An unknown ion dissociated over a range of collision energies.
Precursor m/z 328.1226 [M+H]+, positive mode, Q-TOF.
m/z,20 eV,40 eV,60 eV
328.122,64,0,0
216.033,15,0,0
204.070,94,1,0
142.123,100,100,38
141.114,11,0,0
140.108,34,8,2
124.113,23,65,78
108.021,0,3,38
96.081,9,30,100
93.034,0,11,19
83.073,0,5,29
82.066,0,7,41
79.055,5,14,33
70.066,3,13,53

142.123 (C8H16NO+) dominates at low energy and 96.081 (C6H10N+) at high energy.
FRAGMENTS	216.033 C8H10NO4S+; 204.070 C8H14NO3S+; 142.123 C8H16NO+; 140.108 C8H14NO+; 124.113 C8H14N+; 108.021 C6H4O2+; 96.081 C6H10N+; 93.034 C6H5O+
FORMULA	C15H21NO5S
SMILES	COc1cccc(O)c1S(=O)(=O)N1CCCC1C1CCCO1
